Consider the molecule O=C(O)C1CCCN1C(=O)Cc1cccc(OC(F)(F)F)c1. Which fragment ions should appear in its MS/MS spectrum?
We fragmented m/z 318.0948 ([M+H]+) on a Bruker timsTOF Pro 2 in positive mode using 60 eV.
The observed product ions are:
109.045 (100), 70.065 (96), 175.037 (78), 83.029 (39), 68.995 (12), 89.039 (5), 106.042 (3), 116.071 (2), 78.046 (2), 127.036 (2)
CCS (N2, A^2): 168.0
